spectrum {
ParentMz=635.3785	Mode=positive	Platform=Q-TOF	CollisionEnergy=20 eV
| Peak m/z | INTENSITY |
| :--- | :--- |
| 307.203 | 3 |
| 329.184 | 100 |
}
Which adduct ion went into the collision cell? [2M+Na]+
Formula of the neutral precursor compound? C17H26N2O3
